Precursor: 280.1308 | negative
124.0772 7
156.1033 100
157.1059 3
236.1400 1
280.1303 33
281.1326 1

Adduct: [M-H]-. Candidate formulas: C13H19N3O4 (+1.9 ppm), C14H15N7 (-2.9 ppm), C13H20ClN5 (-9.4 ppm); 16 CHNOPSFCl formulas within 10 ppm. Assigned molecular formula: C13H19N3O4. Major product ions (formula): 156.1033 C8H14NO2-; 124.0772 C7H10NO-. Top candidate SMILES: COC1(C(=O)Nc2ccn(CC(=O)O)n2)CCCCC1. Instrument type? Bruker timsTOF Pro 2. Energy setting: 20 eV. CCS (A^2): 180.0.
